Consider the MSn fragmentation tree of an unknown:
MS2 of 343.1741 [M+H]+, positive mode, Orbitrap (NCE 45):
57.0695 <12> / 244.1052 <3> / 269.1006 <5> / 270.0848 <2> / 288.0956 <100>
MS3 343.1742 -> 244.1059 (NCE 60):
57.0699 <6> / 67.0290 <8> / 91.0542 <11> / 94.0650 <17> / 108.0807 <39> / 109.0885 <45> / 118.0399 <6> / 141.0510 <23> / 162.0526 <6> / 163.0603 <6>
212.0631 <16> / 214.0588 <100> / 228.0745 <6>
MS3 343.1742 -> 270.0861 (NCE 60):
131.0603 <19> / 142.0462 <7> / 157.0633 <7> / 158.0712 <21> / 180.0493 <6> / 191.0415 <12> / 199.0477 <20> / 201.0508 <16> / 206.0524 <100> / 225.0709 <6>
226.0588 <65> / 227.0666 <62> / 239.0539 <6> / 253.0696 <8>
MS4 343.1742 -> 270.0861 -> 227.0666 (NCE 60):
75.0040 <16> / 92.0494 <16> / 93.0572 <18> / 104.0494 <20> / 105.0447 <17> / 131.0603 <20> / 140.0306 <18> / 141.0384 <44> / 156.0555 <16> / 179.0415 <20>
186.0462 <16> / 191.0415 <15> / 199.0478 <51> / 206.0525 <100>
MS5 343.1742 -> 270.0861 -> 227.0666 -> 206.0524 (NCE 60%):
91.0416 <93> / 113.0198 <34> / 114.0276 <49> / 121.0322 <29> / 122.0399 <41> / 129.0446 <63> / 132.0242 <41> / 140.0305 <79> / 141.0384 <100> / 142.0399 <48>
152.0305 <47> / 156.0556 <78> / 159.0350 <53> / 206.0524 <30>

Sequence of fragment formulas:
C16H22F3N4O+ -(C5H9NO)-> C11H13F3N3+
C16H22F3N4O+ -(C4H11N)-> C12H11F3N3O+
What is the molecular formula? C16H21F3N4O
Proposed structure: CC(C)CNC(=O)c1cc2nc(C(C)(C)C)cc(C(F)(F)F)n2n1
